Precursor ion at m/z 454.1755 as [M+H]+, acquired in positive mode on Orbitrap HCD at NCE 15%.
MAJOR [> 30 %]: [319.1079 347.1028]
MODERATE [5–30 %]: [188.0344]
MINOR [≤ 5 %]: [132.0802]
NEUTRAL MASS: 453.1689
FORMULA: C27H23N3O4
FRAGMENTS: 347.1028 C20H15N2O4+; 319.1079 C19H15N2O3+; 188.0344 C10H6NO3+
SMILES: Cc1ccccc1NC(=O)C1CCc2ccccc2N1C(=O)c1ccc2c(c1)C(=O)N(C)C2=O
